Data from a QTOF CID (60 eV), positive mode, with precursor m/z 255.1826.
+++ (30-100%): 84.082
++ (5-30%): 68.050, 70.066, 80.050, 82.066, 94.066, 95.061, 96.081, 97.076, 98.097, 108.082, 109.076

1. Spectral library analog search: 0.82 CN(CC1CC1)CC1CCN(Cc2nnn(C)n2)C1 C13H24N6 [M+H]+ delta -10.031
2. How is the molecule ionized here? [M+H]+
3. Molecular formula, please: C12H22N4O2
4. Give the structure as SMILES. n1nn(C)cc1CN1CC(COC)OC(C)(C)C1
5. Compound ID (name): 6-(methoxymethyl)-2,2-dimethyl-4-[(1-methyl-1H-1,2,3-triazol-4-yl)methyl]morpholine
